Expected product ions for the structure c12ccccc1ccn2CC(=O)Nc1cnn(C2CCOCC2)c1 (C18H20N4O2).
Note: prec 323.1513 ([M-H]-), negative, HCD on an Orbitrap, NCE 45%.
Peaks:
323.150 : 180
239.093 : 53
165.067 : 53
156.045 : 71
116.050 : 238
108.020 : 999
